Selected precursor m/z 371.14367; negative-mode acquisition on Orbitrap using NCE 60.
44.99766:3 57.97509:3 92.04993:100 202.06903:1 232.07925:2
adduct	[M+HCOO]-
formula	C19H22N2OS
smiles	S=C(NCC1(c2ccccc2)CCOCC1)Nc1ccccc1
name	1-phenyl-3-[(4-phenyloxan-4-yl)methyl]thiourea
